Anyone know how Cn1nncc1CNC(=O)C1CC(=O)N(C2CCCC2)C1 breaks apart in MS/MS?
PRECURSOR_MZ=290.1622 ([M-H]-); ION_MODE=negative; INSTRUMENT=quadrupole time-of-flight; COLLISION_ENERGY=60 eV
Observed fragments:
mz,intensity,formula
96.009,100,C4H2NO2-
98.025,73,C4H4NO2-
109.017,67,
178.087,47,C10H12NO2-
110.025,41,C5H4NO2-
82.030,34,C4H4NO-
82.041,25,C3H4N3-
133.039,19,C7H5N2O-
148.028,14,
121.039,11,C6H5N2O-
82.065,10,C5H8N-
219.115,10,
135.057,10,
81.022,9,
165.080,9,
246.122,9,
83.063,8,
165.040,8,
119.021,8,
CCS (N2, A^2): 175.2
